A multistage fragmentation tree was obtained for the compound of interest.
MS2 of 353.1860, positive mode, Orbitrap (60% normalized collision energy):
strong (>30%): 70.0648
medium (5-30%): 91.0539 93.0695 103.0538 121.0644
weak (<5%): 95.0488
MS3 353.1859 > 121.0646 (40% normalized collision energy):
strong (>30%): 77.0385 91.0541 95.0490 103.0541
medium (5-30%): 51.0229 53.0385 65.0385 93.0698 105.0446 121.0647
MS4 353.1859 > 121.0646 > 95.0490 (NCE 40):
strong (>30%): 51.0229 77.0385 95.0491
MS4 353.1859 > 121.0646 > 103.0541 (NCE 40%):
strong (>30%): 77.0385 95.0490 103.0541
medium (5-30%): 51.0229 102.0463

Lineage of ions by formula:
C21H25N2O3+ -(C13H16N2O2)-> C8H9O+ -(C2H2)-> C6H7O+
C21H25N2O3+ -(C13H16N2O2)-> C8H9O+ -(H2O)-> C8H7+
{"adduct": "[M+H]+", "formula": "C21H24N2O3", "smiles": "CC(NC(=O)C1CCCN1C(=O)Cc1ccccc1)c1cccc(O)c1"}
